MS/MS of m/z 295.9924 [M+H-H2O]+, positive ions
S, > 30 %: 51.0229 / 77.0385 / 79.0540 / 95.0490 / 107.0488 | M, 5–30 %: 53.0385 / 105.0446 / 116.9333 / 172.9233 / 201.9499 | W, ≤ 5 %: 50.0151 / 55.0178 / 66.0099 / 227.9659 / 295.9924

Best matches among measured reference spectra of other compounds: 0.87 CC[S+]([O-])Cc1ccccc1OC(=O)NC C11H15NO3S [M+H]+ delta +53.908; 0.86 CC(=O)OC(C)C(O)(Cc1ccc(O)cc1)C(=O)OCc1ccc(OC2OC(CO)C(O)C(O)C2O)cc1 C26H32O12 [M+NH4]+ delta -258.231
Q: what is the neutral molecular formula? C12H12BrNO4
Write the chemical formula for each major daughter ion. 107.0488 C7H7O+, 79.0540 C6H7+, 77.0385 C6H5+
Propose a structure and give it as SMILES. O=C(NCCC(O)c1ccco1)c1ccc(Br)o1
Instrument: Orbitrap ID-X, MSn scans merged into one pseudo-MS2
Energy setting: merged NCE 15/20/40/60
